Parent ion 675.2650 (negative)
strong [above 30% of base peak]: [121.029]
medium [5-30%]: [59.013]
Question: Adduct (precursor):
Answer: [M+HCOO]-
Question: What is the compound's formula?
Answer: C33H42O12
Question: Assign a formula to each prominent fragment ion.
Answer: 121.029 C7H5O2-, 59.013 C2H3O2-
Question: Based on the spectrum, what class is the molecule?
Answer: Diterpenoids
Question: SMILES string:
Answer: CC(=O)OC1CC2(O)C(OC(=O)c3ccccc3)C3C4(OC(C)=O)COC4CC(O)C3(C)C(O)C(OC(C)=O)C(=C1C)C2(C)C
Question: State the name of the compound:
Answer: 9-Dihydro-13-acetylbaccatin III
Question: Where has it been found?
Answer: Taxus wallichiana
Question: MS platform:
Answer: Orbitrap ID-X
Question: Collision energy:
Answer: NCE 60%
